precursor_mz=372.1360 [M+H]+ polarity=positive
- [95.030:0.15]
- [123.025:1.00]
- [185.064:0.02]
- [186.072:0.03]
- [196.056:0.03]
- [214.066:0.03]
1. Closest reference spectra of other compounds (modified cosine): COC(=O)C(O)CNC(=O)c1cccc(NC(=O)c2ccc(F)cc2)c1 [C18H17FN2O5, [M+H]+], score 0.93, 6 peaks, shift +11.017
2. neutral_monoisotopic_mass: 371.1281
3. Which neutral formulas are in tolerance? C19H18FN3O4 (+1.6 ppm), C14H19ClFN7O2 (+3.9 ppm), C14H16F3N7O2 (-8.2 ppm); 95 CHNOPSFCl formulas within 10 ppm
4. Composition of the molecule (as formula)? C19H18FN3O4
5. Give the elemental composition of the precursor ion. C19H19FN3O4+
6. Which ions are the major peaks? 186.072 C12H9FN+, 123.025 C7H4FO+, 95.030 C6H4F+
7. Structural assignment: NC(=O)C1CN(C(=O)c2cccc(NC(=O)c3ccc(F)cc3)c2)CCO1
8. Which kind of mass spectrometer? Bruker timsTOF Pro 2
9. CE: 60 eV
10. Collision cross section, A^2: 189.9
